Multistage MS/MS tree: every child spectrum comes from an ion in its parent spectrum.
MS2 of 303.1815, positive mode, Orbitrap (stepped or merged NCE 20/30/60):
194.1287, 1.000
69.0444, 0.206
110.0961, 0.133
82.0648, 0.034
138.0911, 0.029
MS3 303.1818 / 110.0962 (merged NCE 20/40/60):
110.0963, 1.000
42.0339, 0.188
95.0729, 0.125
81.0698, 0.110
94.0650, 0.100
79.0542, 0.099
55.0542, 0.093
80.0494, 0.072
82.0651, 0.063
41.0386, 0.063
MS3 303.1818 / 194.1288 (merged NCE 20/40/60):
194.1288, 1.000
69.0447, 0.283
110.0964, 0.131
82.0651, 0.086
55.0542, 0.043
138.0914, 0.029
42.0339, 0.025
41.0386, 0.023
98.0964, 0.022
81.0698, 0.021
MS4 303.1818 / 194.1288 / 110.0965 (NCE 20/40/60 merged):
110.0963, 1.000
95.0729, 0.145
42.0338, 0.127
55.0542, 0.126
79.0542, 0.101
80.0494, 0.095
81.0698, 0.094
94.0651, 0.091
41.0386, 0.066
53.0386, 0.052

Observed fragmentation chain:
C16H23N4O2+, minus C9H11N3O2 gives C7H12N+
C16H23N4O2+, minus C6H7NO gives C10H16N3O+, minus C3H4N2O gives C7H12N+
adduct	[M+H]+
formula	C16H22N4O2
smiles	Cc1cc(OCC2CCN(Cc3nc(C)no3)CC2)ccn1
